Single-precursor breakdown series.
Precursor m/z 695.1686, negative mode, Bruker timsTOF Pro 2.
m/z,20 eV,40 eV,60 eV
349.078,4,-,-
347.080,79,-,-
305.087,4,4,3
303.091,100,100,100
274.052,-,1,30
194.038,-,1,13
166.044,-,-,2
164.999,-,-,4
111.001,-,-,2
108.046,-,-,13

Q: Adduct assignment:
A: [2M-H]-
Q: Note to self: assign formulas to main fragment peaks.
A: 347.080 C17H16ClN2O4-, 303.091 C16H16ClN2O2-, 194.038 C10H9ClNO-, 108.046 C6H6NO-
Q: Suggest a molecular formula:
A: C17H17ClN2O4
Q: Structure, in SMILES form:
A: CCC(NC(=O)c1ccc(=O)n(C)c1)(C(=O)O)c1ccc(Cl)cc1
